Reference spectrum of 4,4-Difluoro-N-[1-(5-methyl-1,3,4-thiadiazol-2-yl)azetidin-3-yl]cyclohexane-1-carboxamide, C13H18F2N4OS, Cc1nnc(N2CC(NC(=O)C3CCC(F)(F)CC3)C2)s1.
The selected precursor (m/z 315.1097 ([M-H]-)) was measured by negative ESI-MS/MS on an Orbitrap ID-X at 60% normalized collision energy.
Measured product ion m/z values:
41.0140 <5> 41.9980 <26> [CNO-] 57.9751 <100> 67.0295 <34> [C3H3N2-] 71.9906 <5> 72.9860 <5> 82.0404 <6> 96.0562 <6> 99.0016 <62> [C3H3N2S-] 113.0048 <3> [C3H3N3S-] 114.0125 <11> [C3H4N3S-] 140.0280 <17> [C5H6N3S-] 148.0759 <5> [C9H10NO-] 168.0822 <10> 169.0541 <5> 192.0930 <6> 222.1044 <6>
